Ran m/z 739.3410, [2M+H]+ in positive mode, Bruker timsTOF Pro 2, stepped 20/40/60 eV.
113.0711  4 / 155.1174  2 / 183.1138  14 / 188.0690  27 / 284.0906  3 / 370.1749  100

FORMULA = C18H22F3N3O2
GROUPS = amide, lactam, secondary amine, benzene ring, piperazine, trifluoromethyl
SMILES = N1(C(=O)C2CCC(=O)N(C)C2c2ccc(C(F)(F)F)cc2)CCNCC1
